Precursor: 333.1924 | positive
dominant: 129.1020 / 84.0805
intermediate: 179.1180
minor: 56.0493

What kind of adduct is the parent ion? [M+H]+
Best-fit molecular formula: C17H24N4O3
Annotated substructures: amide; lactam; urea; benzene ring
Identify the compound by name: N,N-dimethyl-4-({[(2-oxoazepan-3-yl)carbamoyl]amino}methyl)benzamide
2D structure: CN(C)C(=O)c1ccc(CNC(=O)NC2CCCCNC2=O)cc1
MS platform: Orbitrap ID-X
Collision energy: merged NCE 15/20/60
